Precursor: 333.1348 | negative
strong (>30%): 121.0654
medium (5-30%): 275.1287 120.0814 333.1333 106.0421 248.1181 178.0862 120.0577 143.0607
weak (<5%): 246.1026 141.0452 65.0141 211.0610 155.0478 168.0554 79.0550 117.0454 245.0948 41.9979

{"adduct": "[M-H]-", "formula": "C19H18N4O2", "rdbe": "13", "smiles": "Cc1cc(C)cc(OCC(=O)NN=Cc2cnc3ccccc3n2)c1", "name": "2-(3,5-dimethylphenoxy)-N'-(2-quinoxalinylmethylene)acetohydrazide", "instrument": "Orbitrap ID-X, MSn scans merged into one pseudo-MS2", "collision_energy": "merged NCE 20/30/40/60"}
